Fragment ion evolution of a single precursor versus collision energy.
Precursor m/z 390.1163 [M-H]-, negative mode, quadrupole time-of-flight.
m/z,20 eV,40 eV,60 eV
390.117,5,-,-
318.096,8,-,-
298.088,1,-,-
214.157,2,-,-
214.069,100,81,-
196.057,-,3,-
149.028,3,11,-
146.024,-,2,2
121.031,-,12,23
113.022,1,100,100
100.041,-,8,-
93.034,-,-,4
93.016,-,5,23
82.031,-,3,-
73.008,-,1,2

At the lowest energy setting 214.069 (C10H10F2NO2-) is the base peak; at the highest, 113.022 (C6H3F2-) is.
FRAGMENTS	214.069 C10H10F2NO2-; 149.028 C8H4FNO-; 113.022 C6H3F2-
FORMULA	C20H19F2NO5
SMILES	O=C(O)CCN(Cc1cccc(F)c1F)C(=O)Cc1ccc2c(c1)OCCO2
NAME	3-{N-[(2,3-difluorophenyl)methyl]-2-(2,3-dihydro-1,4-benzodioxin-6-yl)acetamido}propanoic acid
